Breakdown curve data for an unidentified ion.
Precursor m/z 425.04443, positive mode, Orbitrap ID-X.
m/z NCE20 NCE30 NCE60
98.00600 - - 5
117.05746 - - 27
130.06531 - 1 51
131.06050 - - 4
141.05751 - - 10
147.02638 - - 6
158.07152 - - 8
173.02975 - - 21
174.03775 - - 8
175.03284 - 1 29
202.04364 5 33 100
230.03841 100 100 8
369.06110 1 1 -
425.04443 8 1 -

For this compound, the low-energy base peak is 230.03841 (C11H8N3OS+) and the high-energy base peak is 202.04364 (C10H8N3S+).
Which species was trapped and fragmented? [M+H]+
What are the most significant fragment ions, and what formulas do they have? 230.03841 C11H8N3OS+; 202.04364 C10H8N3S+
So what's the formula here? C18H12ClF3N4OS
Annotated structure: O=C(CSc1ccc(-c2ccccn2)nn1)Nc1cc(C(F)(F)F)ccc1Cl
